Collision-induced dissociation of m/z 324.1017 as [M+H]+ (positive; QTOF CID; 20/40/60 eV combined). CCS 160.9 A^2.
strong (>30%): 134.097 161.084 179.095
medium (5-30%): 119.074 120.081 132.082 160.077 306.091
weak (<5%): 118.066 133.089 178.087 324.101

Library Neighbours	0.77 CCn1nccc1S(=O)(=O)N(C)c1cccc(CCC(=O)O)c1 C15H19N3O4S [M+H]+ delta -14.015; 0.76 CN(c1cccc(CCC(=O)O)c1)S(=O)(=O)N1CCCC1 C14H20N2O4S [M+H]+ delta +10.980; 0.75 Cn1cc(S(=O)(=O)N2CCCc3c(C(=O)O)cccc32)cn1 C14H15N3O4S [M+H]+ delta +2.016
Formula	C14H17N3O4S
Groups	carboxylic acid, aniline nitrogen, sulfonamide, benzene ring, pyrazole
Smiles	c1ccc(CCC(=O)O)cc1N(C)S(=O)(=O)c1ccn(C)n1
